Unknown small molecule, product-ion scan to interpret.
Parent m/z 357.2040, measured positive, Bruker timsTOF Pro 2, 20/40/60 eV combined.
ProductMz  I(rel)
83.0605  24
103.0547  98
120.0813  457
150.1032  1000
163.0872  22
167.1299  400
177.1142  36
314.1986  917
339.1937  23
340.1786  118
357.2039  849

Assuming [M+H]+, what neutral mass results? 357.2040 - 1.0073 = 356.1967 Da.
Within 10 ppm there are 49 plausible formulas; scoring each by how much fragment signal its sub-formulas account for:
C15H25FN6O3 -1.4 ppm, 100%
C18H24N6O2 +1.8 ppm, 100%
C13H25ClN10 +4.2 ppm, 70%
Equal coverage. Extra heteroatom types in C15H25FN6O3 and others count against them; C18H24N6O2 stands (+1.8 ppm, RDBE 10).
Annotated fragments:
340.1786 C18H22N5O2+, loss of ammonia (H3N)
314.1986 C17H24N5O+, loss of isocyanic acid (CHNO)
177.1142 C9H13N4+, loss of C9H12N2O2
167.1299 C8H15N4+, loss of C10H10N2O2
150.1032 C8H12N3+, loss of C10H13N3O2
120.0813 C8H10N+, loss of C10H15N5O2; phenylalanine immonium
103.0547 C8H7+, loss of C10H18N6O2
Fragment-to-structure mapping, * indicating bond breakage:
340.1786 *C(=O)NC(Cc1ccccc1)C(=O)NC1CCCn2nc(CC)nc21
314.1986 *NC(Cc1ccccc1)C(=O)NC1CCCn2nc(CC)nc21
167.1299 *NC1CCCn2nc(CC)nc21
150.1032 *C1CCCn2nc(CC)nc21
Correct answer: CCc1nc2n(n1)CCCC2NC(=O)C(Cc1ccccc1)NC(N)=O with formula C18H24N6O2
